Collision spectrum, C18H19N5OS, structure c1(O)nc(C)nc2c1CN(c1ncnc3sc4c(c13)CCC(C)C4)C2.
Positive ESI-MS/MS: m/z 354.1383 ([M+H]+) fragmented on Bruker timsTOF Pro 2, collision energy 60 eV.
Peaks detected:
moderate (5-30%) | 203.0620; 203.0674
intense (30-100%) | 107.0610 [C6H7N2+]; 188.0300 [C9H6N3S+]; 216.0575 [C11H10N3S+]; 220.0883; 226.0469; 268.0903
